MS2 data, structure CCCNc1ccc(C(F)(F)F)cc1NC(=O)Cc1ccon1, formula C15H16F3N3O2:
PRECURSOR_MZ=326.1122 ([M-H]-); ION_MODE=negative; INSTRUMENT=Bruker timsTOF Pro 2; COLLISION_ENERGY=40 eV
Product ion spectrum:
HIGH (> 30 %): 174.0413 [C7H5F3N2-]; 185.0339 [C8H4F3N2-]; 197.0899 [C10H11F2N2-]; 200.0205 [C8H3F3N2O-]; 201.0281 [C8H4F3N2O-]; 213.0640 [C10H8F3N2-]; 217.0961 [C10H12F3N2-]; 243.0756 [C11H10F3N2O-]. MID (5–30 %): 70.0295 [C3H4NO-]; 148.0444; 177.0829 [C10H10FN2-]; 181.0227; 198.0413 [C9H5F3N2-]; 199.0491 [C9H6F3N2-]; 213.0292 [C9H4F3N2O-]; 215.0783 [C10H10F3N2-].
CCS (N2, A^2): 183.2
